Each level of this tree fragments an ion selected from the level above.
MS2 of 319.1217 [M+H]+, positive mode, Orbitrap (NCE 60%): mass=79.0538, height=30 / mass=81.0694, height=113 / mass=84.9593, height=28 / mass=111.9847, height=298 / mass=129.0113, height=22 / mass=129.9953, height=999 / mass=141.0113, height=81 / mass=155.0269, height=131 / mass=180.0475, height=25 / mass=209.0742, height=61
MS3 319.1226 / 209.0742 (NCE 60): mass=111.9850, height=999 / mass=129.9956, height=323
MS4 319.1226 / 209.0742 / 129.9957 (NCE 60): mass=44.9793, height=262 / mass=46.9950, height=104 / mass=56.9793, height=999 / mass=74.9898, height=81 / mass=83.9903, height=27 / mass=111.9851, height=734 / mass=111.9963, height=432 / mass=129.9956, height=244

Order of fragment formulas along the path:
C15H19N4O2S+, minus C5H6N2O gives C10H13N2OS+
formula	C15H18N4O2S
smiles	Cc1cnc(OCC2CCCN(C(=O)c3cscn3)C2)nc1
